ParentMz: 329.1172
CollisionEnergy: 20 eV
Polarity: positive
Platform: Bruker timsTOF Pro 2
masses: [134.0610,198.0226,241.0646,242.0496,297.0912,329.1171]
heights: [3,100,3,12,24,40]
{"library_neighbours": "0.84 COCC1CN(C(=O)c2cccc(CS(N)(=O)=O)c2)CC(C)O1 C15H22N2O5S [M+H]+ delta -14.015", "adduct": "[M+H]+", "formula": "C14H20N2O5S", "precursor_ion": "C14H21N2O5S+", "fragments": "297.0912 C13H17N2O4S+; 242.0496 C10H12NO4S+; 241.0646 C10H13N2O3S+; 198.0226 C8H8NO3S+; 134.0610 C8H8NO+", "neutral_losses": "CH4O (methanol) to 297.0912, C4H9NO (morpholine) to 242.0496", "smiles": "O=C(c1ccc(S(=O)(=O)NC)cc1)N1CCOC(COC)C1"}
